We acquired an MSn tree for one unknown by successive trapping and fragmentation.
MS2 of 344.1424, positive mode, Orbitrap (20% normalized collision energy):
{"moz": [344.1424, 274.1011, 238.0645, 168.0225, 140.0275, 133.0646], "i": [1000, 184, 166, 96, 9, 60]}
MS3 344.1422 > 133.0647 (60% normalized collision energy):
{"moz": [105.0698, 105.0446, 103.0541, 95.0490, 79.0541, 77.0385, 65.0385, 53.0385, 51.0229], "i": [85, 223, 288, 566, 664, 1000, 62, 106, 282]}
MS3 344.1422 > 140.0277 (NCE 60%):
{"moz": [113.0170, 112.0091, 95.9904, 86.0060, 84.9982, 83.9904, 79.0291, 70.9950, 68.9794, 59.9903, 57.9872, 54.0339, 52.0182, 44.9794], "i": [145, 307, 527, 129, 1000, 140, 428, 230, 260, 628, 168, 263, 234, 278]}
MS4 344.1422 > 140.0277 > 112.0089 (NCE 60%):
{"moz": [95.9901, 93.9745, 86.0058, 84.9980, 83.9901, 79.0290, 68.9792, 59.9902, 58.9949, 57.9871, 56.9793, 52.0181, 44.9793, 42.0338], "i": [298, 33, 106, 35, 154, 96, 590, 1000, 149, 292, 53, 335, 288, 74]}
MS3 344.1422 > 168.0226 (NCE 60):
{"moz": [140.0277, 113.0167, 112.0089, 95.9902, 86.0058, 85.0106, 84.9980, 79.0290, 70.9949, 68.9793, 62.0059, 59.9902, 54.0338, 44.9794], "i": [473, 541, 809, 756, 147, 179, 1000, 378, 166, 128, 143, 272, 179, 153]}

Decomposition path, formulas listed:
C18H22N3O2S+ -(C9H13N3OS)-> C9H9O+
C18H22N3O2S+ -(C13H16O2)-> C5H6N3S+ -(CH2N)-> C4H4N2S+
C18H22N3O2S+ -(C12H16O)-> C6H6N3OS+
1. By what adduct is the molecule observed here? [M+H]+
2. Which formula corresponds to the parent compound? C18H21N3O2S
3. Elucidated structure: Cc1ccc(C(=O)CSc2ccc(NC(=O)C(C)C)nn2)c(C)c1
